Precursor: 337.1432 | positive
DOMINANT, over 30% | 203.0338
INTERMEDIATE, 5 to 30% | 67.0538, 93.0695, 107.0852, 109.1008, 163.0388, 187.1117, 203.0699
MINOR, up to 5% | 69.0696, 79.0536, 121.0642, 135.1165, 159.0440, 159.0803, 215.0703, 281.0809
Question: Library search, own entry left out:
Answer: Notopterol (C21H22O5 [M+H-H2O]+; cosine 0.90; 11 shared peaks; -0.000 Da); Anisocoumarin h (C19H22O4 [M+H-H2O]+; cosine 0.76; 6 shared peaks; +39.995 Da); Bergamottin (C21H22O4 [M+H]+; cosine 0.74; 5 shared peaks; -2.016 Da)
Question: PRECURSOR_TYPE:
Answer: [M+H]+
Question: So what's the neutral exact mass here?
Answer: 336.1362
Question: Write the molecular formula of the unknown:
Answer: C21H20O4
Question: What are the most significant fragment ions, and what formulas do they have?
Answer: 203.0338 C11H7O4+, 109.1008 C8H13+, 93.0695 C7H9+
Question: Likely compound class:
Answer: Phenylpropanoids and polyketides / Coumarins and derivatives
Question: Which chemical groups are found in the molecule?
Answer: benzene ring; furan
Question: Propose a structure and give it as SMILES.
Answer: C=C(C)C=CCC(C)=CCOc1c2ccoc2cc2oc(=O)ccc12
Question: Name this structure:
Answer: Anhydronotoptol
Question: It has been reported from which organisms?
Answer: Hansenia weberbaueriana, Hansenia forbesii
Question: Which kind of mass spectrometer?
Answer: Orbitrap ID-X
Question: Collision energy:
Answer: NCE 30
